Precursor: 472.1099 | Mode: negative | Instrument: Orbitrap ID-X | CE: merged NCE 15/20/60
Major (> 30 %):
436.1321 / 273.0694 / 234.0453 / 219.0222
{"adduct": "[M+Cl]-", "formula": "C23H23N3O4S", "precursor_ion": "C23H23ClN3O4S-", "fragments": "436.1321 C23H22N3O4S-", "smiles": "CCOc1ccccc1NC(=O)Cc1csc2nc(-c3ccc(OC)c(OC)c3)cn12", "name": "2-[6-(3,4-DIMETHOXYPHENYL)IMIDAZO[2,1-B][1,3]THIAZOL-3-YL]-N-(2-ETHOXYPHENYL)ACETAMIDE"}
